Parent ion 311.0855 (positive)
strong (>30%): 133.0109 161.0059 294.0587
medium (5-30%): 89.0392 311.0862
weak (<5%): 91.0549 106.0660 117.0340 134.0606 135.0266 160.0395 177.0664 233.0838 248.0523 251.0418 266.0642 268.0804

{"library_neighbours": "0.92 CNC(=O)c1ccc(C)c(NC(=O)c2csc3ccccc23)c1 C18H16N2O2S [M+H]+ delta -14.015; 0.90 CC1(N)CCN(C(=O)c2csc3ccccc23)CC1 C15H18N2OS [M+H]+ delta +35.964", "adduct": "[M+H]+", "candidate_formulas": "C25H10 (-0.1 ppm), C17H14N2O2S (+2.0 ppm), C9H18F3O6P (-3.5 ppm); 67 CHNOPSFCl formulas within 10 ppm", "formula": "C17H14N2O2S", "fragments": "294.0587 C17H12NO2S+; 177.0664 C9H9N2O2+; 161.0059 C9H5OS+; 133.0109 C8H5S+; 89.0392 C7H5+", "neutral_losses": "H3N (ammonia) to 294.0587", "groups": "amide, benzene ring, thiophene", "smiles": "Cc1ccc(C(N)=O)cc1NC(=O)c1csc2ccccc12", "instrument": "Bruker timsTOF Pro 2", "collision_energy": "20/40/60 eV combined", "ccs": "178.9"}
